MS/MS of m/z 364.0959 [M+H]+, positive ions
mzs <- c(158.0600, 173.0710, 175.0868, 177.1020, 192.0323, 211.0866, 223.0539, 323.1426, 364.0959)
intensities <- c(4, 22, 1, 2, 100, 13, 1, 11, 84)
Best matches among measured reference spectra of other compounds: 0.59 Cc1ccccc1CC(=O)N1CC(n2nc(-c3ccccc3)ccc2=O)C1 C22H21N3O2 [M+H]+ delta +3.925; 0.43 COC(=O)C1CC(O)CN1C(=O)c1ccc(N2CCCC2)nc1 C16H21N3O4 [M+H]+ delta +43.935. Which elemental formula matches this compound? C19H14ClN5O. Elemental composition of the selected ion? C19H15ClN5O+. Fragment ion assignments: 211.0866 C13H11N2O+; 192.0323 C9H7ClN3+; 173.0710 C10H9N2O+. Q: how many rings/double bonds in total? 15. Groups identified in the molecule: nitrile, benzene ring, pyridine, aryl chloride. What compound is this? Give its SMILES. N#Cc1cnc(N2CC(n3nc(-c4ccccc4)ccc3=O)C2)c(Cl)c1. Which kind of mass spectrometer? Orbitrap ID-X. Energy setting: NCE 20%.
